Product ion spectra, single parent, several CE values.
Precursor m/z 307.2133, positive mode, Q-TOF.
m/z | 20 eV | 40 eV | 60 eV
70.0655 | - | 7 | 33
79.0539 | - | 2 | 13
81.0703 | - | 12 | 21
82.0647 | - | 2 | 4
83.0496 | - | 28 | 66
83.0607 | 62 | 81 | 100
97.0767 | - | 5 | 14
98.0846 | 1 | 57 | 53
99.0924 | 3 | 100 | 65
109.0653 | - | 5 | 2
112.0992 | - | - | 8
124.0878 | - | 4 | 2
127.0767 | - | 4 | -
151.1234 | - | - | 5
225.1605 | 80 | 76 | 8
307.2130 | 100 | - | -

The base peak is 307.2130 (C16H27N4O2+) when the collision energy is low and 83.0607 (C4H7N2+) when it is high.
Question: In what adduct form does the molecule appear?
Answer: [M+H]+
Question: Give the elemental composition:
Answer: C16H26N4O2
Question: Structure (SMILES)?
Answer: c1cn(C)c(C2CN(C(=O)CCC3CCOC3)CCN2C)n1
